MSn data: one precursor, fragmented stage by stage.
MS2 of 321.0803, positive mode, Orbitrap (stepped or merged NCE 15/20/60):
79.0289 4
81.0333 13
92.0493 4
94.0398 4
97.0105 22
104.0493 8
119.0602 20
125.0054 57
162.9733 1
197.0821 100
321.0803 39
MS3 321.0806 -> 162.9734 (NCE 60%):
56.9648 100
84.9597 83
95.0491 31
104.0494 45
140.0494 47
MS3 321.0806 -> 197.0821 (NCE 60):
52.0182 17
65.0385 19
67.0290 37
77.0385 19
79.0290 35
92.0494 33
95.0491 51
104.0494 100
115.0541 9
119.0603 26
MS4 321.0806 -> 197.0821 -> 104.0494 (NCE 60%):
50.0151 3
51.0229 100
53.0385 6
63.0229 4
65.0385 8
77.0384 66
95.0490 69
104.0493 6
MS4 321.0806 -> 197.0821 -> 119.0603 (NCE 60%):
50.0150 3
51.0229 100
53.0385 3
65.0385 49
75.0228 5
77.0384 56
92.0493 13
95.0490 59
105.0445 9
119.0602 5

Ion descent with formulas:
C17H13N4OS+ -(C6H4OS)-> C11H9N4+
Q: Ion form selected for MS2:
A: [M+H]+
Q: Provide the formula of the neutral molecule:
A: C17H12N4OS
Q: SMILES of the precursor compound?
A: Oc1ccc(Sc2ccc3nnc(-c4ccccc4)n3n2)cc1
